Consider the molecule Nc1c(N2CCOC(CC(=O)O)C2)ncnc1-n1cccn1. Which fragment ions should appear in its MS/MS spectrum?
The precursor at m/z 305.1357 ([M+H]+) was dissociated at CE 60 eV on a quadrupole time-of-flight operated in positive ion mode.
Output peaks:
81.045 461
93.046 429
106.041 934
108.056 768
118.040 457
119.036 579
133.052 934
135.066 536
136.063 516
145.052 643
148.064 483
160.064 715
162.078 614
172.063 817
174.078 677
187.074 999
